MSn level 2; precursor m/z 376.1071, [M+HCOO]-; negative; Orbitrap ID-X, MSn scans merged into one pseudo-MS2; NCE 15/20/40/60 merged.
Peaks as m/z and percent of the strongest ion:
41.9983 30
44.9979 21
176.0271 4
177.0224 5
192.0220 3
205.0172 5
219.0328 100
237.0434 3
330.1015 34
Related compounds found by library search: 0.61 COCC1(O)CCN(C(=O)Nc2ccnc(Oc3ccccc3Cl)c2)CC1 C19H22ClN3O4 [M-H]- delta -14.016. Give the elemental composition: C17H18ClN3O2. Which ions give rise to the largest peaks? 330.1015 C17H17ClN3O2-, 219.0328 C11H8ClN2O-, 205.0172 C10H6ClN2O-, 177.0224 C9H6ClN2-, 41.9983 CNO-. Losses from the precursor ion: CH2O2 (formic acid from the adduct) to 330.1015. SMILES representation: O=C(Cn1cnc(-c2ccc(Cl)cc2)cc1=O)NC1CCCC1.
